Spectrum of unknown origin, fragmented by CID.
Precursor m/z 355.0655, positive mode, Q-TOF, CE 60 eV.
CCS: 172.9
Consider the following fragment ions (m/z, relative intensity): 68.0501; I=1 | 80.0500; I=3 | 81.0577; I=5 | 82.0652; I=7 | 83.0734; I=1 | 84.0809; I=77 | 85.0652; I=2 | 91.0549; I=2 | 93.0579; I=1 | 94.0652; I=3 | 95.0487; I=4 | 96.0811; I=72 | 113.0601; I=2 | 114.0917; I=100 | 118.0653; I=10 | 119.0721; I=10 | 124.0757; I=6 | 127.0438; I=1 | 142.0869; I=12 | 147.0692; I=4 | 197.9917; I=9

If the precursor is [M+H]+, then M = 355.0655 - 1.0073 = 354.0582 Da.
Elemental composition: C15H19BrN2O3, +0.9 ppm, RDBE 7.
Peak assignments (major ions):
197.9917 C8H9BrN+, loss of C7H11NO3
142.0869 C7H12NO2+, loss of C8H8BrNO
118.0653 C8H8N+, loss of C7H12BrNO3
114.0917 C6H12NO+, loss of C9H8BrNO2
96.0811 C6H10N+, loss of C9H10BrNO3
84.0809 C5H10N+, loss of C10H10BrNO3
82.0652 C5H8N+, loss of C10H12BrNO3
Explained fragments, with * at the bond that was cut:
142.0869 *CN1CCCC1(C)C(=O)O
114.0917 *C(=O)C1(C)CCCN1*
96.0811 *CN1CCCC1(*)C
84.0809 *N1CCCC1(*)C
Record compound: 1-{[(2-bromo-4-methylphenyl)carbamoyl]methyl}-2-methylpyrrolidine-2-carboxylic acid [C15H19BrN2O3] c1cc(NC(=O)CN2CCCC2(C)C(=O)O)c(Br)cc1C
